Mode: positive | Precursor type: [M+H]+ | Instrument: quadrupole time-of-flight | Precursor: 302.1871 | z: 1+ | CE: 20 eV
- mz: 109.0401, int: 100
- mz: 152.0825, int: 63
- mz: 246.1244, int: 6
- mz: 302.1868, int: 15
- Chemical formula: C17H23N3O2
- Compound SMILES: Cn1cc(C(=O)NCCOc2ccc(C(C)(C)C)cc2)cn1
